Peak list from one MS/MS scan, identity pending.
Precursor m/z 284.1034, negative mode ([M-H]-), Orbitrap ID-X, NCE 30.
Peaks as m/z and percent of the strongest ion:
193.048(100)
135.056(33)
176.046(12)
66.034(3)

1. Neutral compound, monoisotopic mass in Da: 285.1113
2. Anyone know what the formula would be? C15H15N3O3
3. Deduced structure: O=C(NOCc1ccccc1)c1cnc(C2CC2)[nH]c1=O
